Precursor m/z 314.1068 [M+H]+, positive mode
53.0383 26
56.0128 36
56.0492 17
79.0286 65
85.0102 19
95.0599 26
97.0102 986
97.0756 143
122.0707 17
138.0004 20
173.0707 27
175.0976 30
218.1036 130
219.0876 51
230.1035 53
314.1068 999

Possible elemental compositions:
C14H17ClFN3O2 (+0.6 ppm), C15H15N5OS (-0.7 ppm), C10H18F2N3O4P (-2.5 ppm); 22 CHNOPSFCl formulas within 5 ppm
Best-fit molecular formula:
C15H15N5OS
Determine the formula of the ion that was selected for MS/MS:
C15H16N5OS+
What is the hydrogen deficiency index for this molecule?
11
Predicted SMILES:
Cc1cc(C)n(-c2ccc(C(=O)NCc3cccs3)nn2)n1
Instrument:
Orbitrap ID-X
Which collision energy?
merged NCE 20/45/60
